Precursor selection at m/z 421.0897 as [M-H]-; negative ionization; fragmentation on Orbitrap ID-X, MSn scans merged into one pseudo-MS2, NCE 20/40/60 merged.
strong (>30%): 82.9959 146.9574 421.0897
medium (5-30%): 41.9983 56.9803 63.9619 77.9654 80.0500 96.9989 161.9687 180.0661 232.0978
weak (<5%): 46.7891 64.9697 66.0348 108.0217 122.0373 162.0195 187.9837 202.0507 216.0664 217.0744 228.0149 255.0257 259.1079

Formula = C19H22N2O5S2
Fragments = 146.9574 C4H3O2S2-; 82.9959 C4H3S-; 77.9654 NO2S-
Groups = amide; methoxy; sulfonamide; benzene ring; piperidine; pyrrolidine; thiophene
Smiles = COc1cc(OC)cc(C(=O)N2CC3CC2CC3NS(=O)(=O)c2cccs2)c1
